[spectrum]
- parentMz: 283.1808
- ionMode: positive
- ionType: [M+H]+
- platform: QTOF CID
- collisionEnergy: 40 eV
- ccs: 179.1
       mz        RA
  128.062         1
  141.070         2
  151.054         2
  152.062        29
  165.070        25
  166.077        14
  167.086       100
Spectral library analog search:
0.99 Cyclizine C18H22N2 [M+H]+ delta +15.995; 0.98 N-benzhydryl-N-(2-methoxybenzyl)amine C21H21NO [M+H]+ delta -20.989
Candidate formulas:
C18H22N2O (+1.1 ppm), C10H26N4O3S (+3.4 ppm), C17H27ClO (-5.4 ppm); 15 CHNOPSFCl formulas within 10 ppm
So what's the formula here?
C18H22N2O
Assign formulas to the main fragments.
167.086 C13H11+, 166.077 C13H10+, 165.070 C13H9+, 152.062 C12H8+
Annotated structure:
c1ccc(-c2ccccc2)cc1CNCC(=O)NC(C)C
